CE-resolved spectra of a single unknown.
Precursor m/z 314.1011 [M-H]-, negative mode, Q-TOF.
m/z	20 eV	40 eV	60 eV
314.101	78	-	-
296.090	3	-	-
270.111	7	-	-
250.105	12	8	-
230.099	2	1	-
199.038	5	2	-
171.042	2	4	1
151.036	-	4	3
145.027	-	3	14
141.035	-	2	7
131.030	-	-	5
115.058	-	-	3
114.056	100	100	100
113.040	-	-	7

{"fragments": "250.105 C14H14F2NO-, 145.027 C7H4F3-, 114.056 C5H8NO2-", "formula": "C15H16F3NO3", "smiles": "O=C(O)C1CCCN1C(=O)CCc1ccc(C(F)(F)F)cc1", "name": "1-{3-[4-(trifluoromethyl)phenyl]propanoyl}pyrrolidine-2-carboxylic acid"}
